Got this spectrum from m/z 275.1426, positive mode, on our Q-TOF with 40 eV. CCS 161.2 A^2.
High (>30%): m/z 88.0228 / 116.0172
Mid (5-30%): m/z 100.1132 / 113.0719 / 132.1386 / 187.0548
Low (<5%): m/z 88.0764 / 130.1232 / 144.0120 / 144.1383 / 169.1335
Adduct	[M+H]+
Neutral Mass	274.1351
Precursor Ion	C12H23N2O3S+
Fragments	116.0172 C4H6NOS+, 100.1132 C6H14N+, 88.0228 C3H6NS+
Formula	C12H22N2O3S
Rdbe	3
Smiles	COCCN(CC(C)C)C(=O)CN1CSCC1=O
